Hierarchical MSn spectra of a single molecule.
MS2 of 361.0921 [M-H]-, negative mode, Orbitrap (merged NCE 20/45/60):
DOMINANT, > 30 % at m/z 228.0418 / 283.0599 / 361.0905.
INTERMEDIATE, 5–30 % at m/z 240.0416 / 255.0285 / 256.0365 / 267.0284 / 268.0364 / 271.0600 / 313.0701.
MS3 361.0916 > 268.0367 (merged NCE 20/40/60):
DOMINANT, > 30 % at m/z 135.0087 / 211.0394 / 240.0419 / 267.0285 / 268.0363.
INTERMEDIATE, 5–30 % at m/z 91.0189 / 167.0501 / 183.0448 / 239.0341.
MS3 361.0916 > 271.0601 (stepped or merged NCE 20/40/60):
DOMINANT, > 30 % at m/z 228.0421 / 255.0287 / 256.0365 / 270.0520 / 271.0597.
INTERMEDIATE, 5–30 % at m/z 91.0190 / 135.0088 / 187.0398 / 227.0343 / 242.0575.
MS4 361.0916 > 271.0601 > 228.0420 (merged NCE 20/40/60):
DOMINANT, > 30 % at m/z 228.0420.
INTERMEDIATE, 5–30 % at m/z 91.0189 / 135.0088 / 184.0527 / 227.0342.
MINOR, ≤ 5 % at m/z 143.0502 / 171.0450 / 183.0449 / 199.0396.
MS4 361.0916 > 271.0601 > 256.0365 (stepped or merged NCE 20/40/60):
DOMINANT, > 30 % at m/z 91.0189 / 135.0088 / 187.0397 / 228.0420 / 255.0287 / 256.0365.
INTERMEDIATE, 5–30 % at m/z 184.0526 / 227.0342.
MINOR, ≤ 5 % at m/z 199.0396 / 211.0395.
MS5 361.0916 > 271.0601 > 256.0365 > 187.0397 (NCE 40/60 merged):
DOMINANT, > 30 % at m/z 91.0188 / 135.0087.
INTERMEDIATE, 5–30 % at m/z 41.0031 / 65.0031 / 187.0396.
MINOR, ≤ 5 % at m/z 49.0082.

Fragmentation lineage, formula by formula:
C18H17O8- -(C3H9O3)-> C15H8O5-
C18H17O8- -(C3H6O3)-> C15H11O5- -(C2H3O)-> C13H8O4-
C18H17O8- -(C3H6O3)-> C15H11O5- -(CH3)-> C14H8O5-
FORMULA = C18H18O8
CLASS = 1-benzopyrans
NP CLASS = Polyketides > Xanthones > Methyl xanthones
NAME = Secosterigmatocystin
SMILES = COc1cc(O)c(C(CO)C(O)CO)c2oc3cccc(O)c3c(=O)c12
